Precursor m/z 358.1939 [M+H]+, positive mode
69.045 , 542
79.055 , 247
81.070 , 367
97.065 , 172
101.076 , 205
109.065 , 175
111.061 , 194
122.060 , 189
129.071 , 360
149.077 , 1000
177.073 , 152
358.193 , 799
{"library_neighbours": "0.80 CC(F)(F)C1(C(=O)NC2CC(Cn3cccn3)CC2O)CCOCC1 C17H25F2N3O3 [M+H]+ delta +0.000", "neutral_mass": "357.1864", "candidate_formulas": "C17H25F2N3O3 (+0.6 ppm), C12H23N9O4 (-1.9 ppm), C11H28ClN7O4 (-7.0 ppm), C14H29ClFN3O4 (+10.0 ppm); 46 CHNOPSFCl formulas within 10 ppm", "formula": "C17H25F2N3O3", "groups": "amide, alcohol, imidazole", "smiles": "CC(F)(F)C1(C(=O)NC2CC(Cn3ccnc3)CC2O)CCOCC1", "name": "rac-4-(1,1-difluoroethyl)-N-[(1R,2R)-2-hydroxy-4-[(1H-imidazol-1-yl)methyl]cyclopentyl]oxane-4-carboxamide", "instrument": "Bruker timsTOF Pro 2", "collision_energy": "40 eV", "ccs": "187.2"}
